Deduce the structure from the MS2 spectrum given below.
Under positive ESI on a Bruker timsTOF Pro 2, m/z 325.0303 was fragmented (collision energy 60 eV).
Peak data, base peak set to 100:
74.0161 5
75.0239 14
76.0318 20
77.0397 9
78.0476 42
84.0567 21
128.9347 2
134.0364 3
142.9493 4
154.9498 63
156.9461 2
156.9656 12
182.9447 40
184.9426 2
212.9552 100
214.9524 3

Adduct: [M+H]+. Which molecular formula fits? C12H13BrN4O2. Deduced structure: Cn1cnnc1CNCc1cc(Br)c2c(c1)OCO2. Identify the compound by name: [(7-bromo-1,3-dioxaindan-5-yl)methyl][(4-methyl-4H-1,2,4-triazol-3-yl)methyl]amine.
